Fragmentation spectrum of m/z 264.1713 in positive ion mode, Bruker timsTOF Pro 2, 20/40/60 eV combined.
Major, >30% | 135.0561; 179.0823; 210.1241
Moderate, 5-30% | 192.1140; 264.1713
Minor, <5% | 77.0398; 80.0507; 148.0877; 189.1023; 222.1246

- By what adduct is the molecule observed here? [M+H]+
- Molecular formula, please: C14H21N3O2
- 2D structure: CC1Cc2c(C(=O)N(C)CC3CC3)n[nH]c2C(C)O1
